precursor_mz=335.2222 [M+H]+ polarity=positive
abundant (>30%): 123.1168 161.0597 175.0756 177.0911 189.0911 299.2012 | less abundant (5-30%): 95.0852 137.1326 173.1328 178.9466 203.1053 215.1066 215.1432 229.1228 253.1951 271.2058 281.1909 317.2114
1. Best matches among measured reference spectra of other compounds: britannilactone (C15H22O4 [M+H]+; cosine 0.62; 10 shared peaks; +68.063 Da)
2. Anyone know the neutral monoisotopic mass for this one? 334.2144
3. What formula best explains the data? C20H30O4
4. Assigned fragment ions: 299.2012 C20H27O2+; 189.0911 C12H13O2+; 161.0597 C10H9O2+
5. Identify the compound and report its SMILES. CC1C2=CC(=O)OC2(O)CC2C1CCC1C(C)(C)CCC(O)C21C
6. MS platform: Orbitrap ID-X
7. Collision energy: NCE 30%
